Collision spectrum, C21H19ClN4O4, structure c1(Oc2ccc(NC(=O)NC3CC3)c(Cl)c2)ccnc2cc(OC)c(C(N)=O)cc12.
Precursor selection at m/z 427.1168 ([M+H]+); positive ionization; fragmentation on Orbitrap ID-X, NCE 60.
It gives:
| m/z | rel. int. | ion |
|---|---|---|
| 170.0474 | 11 |  |
| 187.0500 | 6 | C10H7N2O2+ |
| 202.0735 | 38 |  |
| 219.0761 | 6 | C11H11N2O3+ |
| 283.0266 | 10 | C15H8ClN2O2+ |
| 284.0348 | 19 |  |
| 286.0503 | 7 |  |
| 310.0135 | 5 |  |
| 312.0295 | 100 |  |
| 327.0163 | 10 |  |
| 338.0324 | 33 | C17H9ClN3O3+ |
| 370.0586 | 69 | C18H13ClN3O4+ |
